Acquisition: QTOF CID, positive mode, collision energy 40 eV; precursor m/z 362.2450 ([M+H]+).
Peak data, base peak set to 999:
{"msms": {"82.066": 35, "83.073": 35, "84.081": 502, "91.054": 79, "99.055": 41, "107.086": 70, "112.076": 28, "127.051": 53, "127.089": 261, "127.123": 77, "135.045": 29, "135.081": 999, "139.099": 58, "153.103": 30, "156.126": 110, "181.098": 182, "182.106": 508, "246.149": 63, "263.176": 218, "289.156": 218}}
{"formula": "C20H31N3O3", "name": "N-tert-butyl-4-[2-(3-methylphenoxy)propanamido]piperidine-1-carboxamide", "smiles": "Cc1cccc(OC(C)C(=O)NC2CCN(C(=O)NC(C)(C)C)CC2)c1"}
